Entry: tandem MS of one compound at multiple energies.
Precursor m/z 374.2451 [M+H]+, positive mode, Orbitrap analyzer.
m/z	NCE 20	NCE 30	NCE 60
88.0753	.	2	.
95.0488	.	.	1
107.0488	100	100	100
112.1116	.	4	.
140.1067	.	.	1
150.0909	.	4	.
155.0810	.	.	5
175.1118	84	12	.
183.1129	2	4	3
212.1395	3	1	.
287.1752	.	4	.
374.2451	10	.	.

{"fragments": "175.1118 C12H15O+; 107.0488 C7H7O+", "formula": "C21H31N3O3", "smiles": "O=C(NCc1ccc(OC2CCCC2)cc1)N1CCC(N2CCOCC2)C1"}
